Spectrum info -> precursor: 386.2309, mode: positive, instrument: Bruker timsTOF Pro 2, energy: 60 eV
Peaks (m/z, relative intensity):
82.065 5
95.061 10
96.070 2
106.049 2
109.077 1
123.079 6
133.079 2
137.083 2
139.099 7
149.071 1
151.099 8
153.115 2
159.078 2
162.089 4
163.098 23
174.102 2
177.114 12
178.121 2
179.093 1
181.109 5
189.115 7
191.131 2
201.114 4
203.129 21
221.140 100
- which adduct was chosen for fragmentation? [M+H]+
- Best-fit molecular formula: C19H27N7O2
- Structure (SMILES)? CN(C)c1cc(N2CC(O)CC2CNC(=O)C2CC(n3ccnc3)C2)ncn1
